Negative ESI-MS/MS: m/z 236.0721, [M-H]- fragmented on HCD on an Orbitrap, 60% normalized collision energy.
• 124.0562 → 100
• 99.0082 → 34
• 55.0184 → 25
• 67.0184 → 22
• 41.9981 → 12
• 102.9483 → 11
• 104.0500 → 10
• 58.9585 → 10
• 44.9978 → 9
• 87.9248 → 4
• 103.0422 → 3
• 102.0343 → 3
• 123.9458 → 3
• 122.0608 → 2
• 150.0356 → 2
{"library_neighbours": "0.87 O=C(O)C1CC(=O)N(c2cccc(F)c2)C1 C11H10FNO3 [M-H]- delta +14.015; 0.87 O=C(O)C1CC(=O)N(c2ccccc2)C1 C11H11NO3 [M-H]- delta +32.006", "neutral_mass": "237.0801", "formula": "C12H12FNO3", "rdbe": "7", "smiles": "Cc1ccc(N2CC(C(=O)O)CC2=O)cc1F"}
